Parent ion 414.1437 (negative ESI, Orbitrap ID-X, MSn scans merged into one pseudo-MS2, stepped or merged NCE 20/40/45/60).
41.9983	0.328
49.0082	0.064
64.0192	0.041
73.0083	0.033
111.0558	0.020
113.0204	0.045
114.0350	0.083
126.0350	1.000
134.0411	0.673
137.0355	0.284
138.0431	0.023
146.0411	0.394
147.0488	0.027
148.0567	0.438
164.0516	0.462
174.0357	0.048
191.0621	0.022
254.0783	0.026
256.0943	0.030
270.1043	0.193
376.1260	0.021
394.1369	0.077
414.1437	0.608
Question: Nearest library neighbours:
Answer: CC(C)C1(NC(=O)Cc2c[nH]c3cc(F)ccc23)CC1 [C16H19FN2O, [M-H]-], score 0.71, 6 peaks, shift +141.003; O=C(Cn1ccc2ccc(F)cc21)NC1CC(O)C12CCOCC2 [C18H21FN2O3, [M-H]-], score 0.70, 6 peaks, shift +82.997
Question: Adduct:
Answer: [M-H]-
Question: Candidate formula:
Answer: C22H20F3N3O2
Question: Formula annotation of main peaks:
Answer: 164.0516 C9H7FNO-, 148.0567 C9H7FN-, 146.0411 C9H5FN-, 134.0411 C8H5FN-, 126.0350 C9H4N-
Question: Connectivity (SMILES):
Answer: O=C(Cc1c[nH]c2ccc(F)cc12)NC1CCCN(Cc2ccc(F)cc2F)C1=O
